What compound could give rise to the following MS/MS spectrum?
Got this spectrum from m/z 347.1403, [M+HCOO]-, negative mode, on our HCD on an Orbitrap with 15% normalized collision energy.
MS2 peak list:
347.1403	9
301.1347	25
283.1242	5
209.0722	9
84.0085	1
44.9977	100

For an [M+HCOO]- ion, the uncharged species has mass 347.1403 - 44.9982 = 302.1421 Da.
Considering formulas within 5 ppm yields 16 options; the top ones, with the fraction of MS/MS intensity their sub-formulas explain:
C20H18N2O +0.6 ppm, 100%
C7H17F3N8O2 -1.9 ppm, 100%
C10H16F2N8O +1.9 ppm, 100%
C17H19FN2O2 -3.2 ppm, 100%
Both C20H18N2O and C17H19FN2O2 rationalize the MS/MS pattern to the same extent, and the correct formula is C17H19FN2O2 (-3.2 ppm, RDBE 9).
Interpreting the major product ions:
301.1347 C17H18FN2O2-, loss of formic acid from the adduct (CH2O2)
283.1242 C17H16FN2O-, loss of CH4O3
Output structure O=C(NCc1ccc(F)cc1)NCC(O)Cc1ccccc1, formula C17H19FN2O2.
